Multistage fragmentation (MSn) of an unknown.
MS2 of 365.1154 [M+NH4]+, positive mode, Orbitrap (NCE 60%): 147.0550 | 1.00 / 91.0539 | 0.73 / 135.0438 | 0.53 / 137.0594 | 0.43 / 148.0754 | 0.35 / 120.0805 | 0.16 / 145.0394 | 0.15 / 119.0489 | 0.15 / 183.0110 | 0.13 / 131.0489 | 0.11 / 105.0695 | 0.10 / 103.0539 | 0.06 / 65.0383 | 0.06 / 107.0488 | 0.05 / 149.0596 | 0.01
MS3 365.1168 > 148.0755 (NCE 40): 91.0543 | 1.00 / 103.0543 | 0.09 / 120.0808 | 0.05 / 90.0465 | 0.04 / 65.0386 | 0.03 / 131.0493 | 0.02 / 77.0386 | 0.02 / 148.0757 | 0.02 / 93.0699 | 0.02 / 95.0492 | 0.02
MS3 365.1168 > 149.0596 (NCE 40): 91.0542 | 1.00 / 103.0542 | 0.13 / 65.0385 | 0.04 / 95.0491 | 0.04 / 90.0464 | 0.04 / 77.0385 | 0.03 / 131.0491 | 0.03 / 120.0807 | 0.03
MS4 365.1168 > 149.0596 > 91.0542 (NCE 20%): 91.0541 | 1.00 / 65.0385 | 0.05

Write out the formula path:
C17H21N2O5S+ -(C8H11NO4S)-> C9H10NO+
C17H21N2O5S+ -(C8H12N2O3S)-> C9H9O2+ -(C2H2O2)-> C7H7+
- Formula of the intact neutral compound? C17H17NO5S
- Structure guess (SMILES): c1ccc(CCNS(=O)(=O)c2ccc3c(c2)CCO3)cc1C(=O)O
- So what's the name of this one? 3-[2-(2,3-dihydro-1-benzofuran-5-sulfonamido)ethyl]benzoic acid
